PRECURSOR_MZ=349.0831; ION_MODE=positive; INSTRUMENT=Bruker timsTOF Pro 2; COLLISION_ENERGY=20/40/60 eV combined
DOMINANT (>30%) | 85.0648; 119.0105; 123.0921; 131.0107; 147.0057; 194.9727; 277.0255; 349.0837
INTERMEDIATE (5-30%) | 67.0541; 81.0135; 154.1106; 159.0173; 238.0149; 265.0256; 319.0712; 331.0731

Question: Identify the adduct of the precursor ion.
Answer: [M+H]+
Question: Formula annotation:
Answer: C14H15F3N2O3S
Question: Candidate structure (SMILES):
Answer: N#CCCN(CC1CCOC1)S(=O)(=O)c1cc(F)c(F)cc1F
